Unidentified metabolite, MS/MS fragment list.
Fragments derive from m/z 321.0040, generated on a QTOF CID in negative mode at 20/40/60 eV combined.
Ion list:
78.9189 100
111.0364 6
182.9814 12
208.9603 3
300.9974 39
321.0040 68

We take [M-H]-, so the intact neutral weighs 321.0040 + 1.0073 = 322.0113 Da.
Elemental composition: C14H12BrFN2O, -1.3 ppm, RDBE 9.
Explaining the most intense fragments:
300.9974 C14H10BrN2O-, loss of hydrogen fluoride (FH)
182.9814 C8H8Br-, loss of C6H3FN2O
111.0364 C5H4FN2-, loss of C9H7BrO
78.9189 Br-, loss of C14H11FN2O; bromide
Bond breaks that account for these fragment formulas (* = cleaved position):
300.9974 *c1cnccc1NC(=O)Cc1ccc(C)c(Br)c1
182.9814 *Cc1ccc(C)c(Br)c1
111.0364 *Nc1ccncc1F
Best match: 2-(3-bromo-4-methylphenyl)-N-(3-fluoropyridin-4-yl)acetamide (C14H12BrFN2O), SMILES c1cc(CC(=O)Nc2ccncc2F)cc(Br)c1C
